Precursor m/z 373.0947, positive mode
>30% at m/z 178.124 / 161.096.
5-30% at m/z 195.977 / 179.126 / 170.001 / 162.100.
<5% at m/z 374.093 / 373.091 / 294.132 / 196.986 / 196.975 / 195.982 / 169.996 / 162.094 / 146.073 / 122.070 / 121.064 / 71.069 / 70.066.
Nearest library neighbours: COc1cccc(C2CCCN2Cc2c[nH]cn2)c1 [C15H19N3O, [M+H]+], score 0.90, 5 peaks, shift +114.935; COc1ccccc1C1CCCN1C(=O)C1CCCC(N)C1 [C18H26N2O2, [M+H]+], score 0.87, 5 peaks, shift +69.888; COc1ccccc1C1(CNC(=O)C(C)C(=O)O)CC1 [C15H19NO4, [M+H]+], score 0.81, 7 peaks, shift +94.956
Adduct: [M+H]+
Q: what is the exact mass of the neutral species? 372.0868
Which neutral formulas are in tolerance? C23H11F3N2 (0.0 ppm), C10H21N4O7PS (+1.5 ppm), C9H14F6N4O5 (+1.6 ppm), C15H15F3N4O2S (+1.7 ppm), C25H12N2O2 (-6.6 ppm); 155 CHNOPSFCl formulas within 10 ppm
What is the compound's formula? C15H15F3N4O2S
Annotated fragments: 195.977 C4HF3N3OS+; 178.124 C11H16NO+; 170.001 C3H3F3N3S+; 161.096 C11H13O+; 70.066 C4H8N+
List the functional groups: methoxy; urea; benzene ring; trifluoromethyl
Proposed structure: C(F)(F)(F)c1nnc(NC(=O)NC(c2ccc(OC)cc2)C2CC2)s1
Instrument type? Bruker timsTOF Pro 2
Energy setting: 20 eV
Collision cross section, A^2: 183.7
